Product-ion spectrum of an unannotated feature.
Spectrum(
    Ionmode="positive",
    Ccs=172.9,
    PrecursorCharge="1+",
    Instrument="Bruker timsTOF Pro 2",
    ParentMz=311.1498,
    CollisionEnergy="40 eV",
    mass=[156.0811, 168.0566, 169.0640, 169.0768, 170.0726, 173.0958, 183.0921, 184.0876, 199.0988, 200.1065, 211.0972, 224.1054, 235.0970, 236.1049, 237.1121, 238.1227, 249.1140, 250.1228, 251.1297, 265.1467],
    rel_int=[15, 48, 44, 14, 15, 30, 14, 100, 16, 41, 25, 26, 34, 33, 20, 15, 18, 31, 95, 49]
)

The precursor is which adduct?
[M+H]+
Ion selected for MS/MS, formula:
C17H19N4O2+
Based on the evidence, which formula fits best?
C17H18N4O2
rdbe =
11
Which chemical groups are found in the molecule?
alcohol, aniline nitrogen, benzene ring, furan
SMILES:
OCc1ccc(CNc2cccc(-c3nc(C4CC4)n[nH]3)c2)o1
